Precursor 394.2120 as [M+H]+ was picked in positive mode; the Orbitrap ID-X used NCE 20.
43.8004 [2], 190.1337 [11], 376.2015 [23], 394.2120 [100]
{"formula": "C23H27N3O3", "neutral_losses": "H2O (water) to 376.2015", "groups": "amide, benzene ring, pyridine, pyrrolidine", "smiles": "CC1(C)Cc2cccc(OCC(=O)N3CCC4CN(c5ccccn5)CC43)c2O1"}
